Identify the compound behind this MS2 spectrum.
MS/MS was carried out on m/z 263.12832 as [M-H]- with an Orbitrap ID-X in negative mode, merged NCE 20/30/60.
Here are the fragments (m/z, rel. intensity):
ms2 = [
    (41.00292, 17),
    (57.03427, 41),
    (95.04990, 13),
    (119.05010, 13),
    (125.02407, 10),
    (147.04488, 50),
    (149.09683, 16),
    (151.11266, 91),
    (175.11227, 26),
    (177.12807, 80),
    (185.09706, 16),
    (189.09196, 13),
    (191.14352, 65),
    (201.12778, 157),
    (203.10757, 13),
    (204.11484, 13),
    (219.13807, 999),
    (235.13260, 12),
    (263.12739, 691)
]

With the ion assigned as [M-H]-, the free molecule has mass 263.12832 + 1.0073 = 264.1356.
Of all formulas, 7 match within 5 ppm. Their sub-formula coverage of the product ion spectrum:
C10H21ClN4O2 +1.1 ppm, 82%
C9H21N4O3P +1.8 ppm, 92%
C15H20O4 -2.1 ppm, 100%
C8H17FN6O3 +3.7 ppm, 25%
C8H20N6O2S -4.7 ppm, 70%
Most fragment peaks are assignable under C15H20O4, so it is kept (-2.1 ppm, RDBE 6).
Here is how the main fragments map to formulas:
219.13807 C14H19O2-, loss of carbon dioxide (CO2)
201.12778 C14H17O-, loss of CH2O3
191.14352 C13H19O-, loss of C2O3
177.12807 C12H17O-, loss of C3H2O3
These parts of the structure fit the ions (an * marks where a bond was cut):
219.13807 *C(C)=C1CC2OC2(C)CCC2OC2(C)CC1*
NP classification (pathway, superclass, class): Terpenoids > Sesquiterpenoids
ID: CC1=C2CC3OC3(C)CCC3OC3(C)CC2OC1=O  FORMULA: C15H20O4
